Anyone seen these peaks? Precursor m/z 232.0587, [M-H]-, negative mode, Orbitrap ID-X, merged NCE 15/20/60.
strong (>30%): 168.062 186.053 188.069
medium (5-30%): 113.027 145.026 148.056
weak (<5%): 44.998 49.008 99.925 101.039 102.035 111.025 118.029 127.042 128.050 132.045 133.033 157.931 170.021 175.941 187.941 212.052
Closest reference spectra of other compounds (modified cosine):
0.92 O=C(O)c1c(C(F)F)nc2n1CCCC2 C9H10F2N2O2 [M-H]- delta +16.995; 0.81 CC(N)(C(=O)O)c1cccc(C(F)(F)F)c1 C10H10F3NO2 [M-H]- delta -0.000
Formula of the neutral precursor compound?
C10H10F3NO2
Molecular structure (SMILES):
CNC(C(=O)O)c1ccc(C(F)(F)F)cc1
